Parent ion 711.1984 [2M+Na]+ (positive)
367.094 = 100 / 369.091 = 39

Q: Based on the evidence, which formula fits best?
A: C17H17ClN4O2
Q: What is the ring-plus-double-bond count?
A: 11
Q: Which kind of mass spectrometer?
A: Bruker timsTOF Pro 2
Q: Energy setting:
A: 40 eV
Q: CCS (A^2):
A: 255.7
